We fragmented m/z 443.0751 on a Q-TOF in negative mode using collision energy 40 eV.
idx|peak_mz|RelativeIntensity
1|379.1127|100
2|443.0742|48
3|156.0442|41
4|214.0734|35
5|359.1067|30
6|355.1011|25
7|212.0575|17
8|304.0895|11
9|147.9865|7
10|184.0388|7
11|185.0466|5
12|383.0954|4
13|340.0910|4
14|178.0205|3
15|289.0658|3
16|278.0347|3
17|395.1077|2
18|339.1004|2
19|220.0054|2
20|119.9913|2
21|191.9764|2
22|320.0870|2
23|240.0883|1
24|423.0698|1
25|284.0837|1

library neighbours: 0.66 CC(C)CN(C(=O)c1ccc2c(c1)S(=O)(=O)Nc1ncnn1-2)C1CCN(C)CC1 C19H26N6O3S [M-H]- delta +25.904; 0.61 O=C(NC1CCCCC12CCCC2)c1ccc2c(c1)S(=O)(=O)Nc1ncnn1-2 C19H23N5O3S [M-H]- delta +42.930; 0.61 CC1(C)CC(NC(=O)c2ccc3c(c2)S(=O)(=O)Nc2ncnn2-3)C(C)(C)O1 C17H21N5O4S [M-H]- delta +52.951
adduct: [M-H]-
candidate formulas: C16H15F3N6O4S (-0.9 ppm), C15H23Cl2FN4O4S (+5.1 ppm), C28H19Cl2F (-5.4 ppm), C14H22F5O6PS (+6.5 ppm); 360 CHNOPSFCl formulas within 10 ppm
formula: C16H15F3N6O4S
fragments: 379.1127 C16H14F3N6O2-; 359.1067 C16H13F2N6O2-; 214.0734 C10H8N5O-; 212.0575 C10H6N5O-; 185.0466 C9H5N4O-
smiles: CN(C(=O)c1ccc2c(c1)S(=O)(=O)Nc1ncnn1-2)C1CCN(CC(F)(F)F)C1=O
